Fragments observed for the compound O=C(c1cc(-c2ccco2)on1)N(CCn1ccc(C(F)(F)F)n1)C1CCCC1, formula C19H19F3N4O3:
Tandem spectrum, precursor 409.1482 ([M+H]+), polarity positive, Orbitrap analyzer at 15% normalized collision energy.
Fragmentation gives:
341.0857 999
205.0608 417
273.1236 379
409.1475 133
206.0537 109
95.0125 96
321.0795 88
301.0736 56
233.0468 25
